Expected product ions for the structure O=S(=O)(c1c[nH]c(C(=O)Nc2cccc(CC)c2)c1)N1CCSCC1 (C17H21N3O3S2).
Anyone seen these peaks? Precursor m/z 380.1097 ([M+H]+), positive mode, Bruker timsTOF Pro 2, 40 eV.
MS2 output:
121.0890 100 C8H11N+
213.1034 15 C13H13N2O+
165.9996 15 C4H8NO2S2+
104.0534 14 C4H10NS+
102.0376 9 C4H8NS+
94.0656 5 C6H8N+
120.0813 4 C8H10N+
106.0659 4 C7H8N+
184.0637 3 C11H8N2O+
185.0713 3 C11H9N2O+
155.9757 3 C5H2NO3S+
186.0919 3
198.0792 2 C12H10N2O+
229.0976 2
93.0576 2 C6H7N+
158.0970 2
CCS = 201.3
